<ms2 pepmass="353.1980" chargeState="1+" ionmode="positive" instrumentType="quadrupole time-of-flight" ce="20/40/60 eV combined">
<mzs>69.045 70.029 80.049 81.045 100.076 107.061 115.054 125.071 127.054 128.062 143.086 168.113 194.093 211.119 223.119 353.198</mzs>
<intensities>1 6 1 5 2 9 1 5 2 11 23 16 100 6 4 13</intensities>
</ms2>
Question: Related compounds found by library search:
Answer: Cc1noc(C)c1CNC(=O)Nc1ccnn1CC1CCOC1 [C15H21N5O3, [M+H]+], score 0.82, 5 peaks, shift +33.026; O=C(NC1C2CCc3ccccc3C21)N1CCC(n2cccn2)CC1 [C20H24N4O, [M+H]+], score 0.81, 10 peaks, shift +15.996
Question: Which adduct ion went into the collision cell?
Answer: [M+H]+
Question: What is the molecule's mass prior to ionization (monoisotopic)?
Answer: 352.1899
Question: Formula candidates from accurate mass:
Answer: C11H26FN8O2P (+1.9 ppm), C20H24N4O2 (+2.3 ppm), C18H29N2O3P (-2.4 ppm), C18H34Cl2O2 (-8.1 ppm), C25H24N2 (-9.2 ppm); 40 CHNOPSFCl formulas within 10 ppm
Question: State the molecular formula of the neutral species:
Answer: C20H24N4O2
Question: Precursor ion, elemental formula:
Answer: C20H25N4O2+
Question: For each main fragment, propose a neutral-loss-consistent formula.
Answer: 194.093 C9H12N3O2+, 168.113 C8H14N3O+, 143.086 C11H11+, 128.062 C10H8+, 107.061 C6H7N2+
Question: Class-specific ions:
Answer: 100.076 = methylene-morpholinium
Question: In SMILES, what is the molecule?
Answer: O=C(NC1C2CCc3ccccc3C21)N1CCOC(Cn2cccn2)C1
